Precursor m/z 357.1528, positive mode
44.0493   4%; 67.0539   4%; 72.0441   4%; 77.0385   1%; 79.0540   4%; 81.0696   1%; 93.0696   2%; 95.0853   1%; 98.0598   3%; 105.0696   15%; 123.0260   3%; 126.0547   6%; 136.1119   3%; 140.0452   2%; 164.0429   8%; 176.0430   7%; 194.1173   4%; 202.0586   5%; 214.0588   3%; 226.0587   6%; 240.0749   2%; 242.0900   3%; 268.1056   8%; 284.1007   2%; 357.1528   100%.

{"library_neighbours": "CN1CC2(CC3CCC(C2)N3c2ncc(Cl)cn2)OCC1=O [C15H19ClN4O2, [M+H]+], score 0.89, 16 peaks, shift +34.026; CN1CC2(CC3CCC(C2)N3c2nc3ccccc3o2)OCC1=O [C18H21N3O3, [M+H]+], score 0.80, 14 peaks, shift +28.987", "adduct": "[M+H]+", "neutral_mass": "356.1460", "formula": "C16H19F3N4O2", "fragments": "268.1056 C13H13F3N3+, 226.0587 C10H7F3N3+, 176.0430 C6H5F3N3+, 164.0429 C5H5F3N3+, 105.0696 C8H9+", "smiles": "CN1CC2(CC3CCC(C2)N3c2nccc(C(F)(F)F)n2)OCC1=O", "instrument": "Orbitrap ID-X, MSn scans merged into one pseudo-MS2", "collision_energy": "stepped or merged NCE 15/20/40/45/60"}
